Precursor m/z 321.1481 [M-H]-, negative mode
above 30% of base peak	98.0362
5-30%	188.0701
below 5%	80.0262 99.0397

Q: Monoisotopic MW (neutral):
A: 322.1542
Q: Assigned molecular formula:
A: C17H18N6O
Q: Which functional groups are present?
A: amide; benzene ring; pyridine
Q: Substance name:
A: N-[2-(4-methylphenyl)-1-(pyridin-2-yl)ethyl]-2-(1H-1,2,3,4-tetrazol-1-yl)acetamide
Q: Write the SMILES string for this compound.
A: Cc1ccc(CC(NC(=O)Cn2cnnn2)c2ccccn2)cc1
Q: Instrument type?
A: Bruker timsTOF Pro 2
Q: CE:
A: 20 eV
Q: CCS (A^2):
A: 179.0
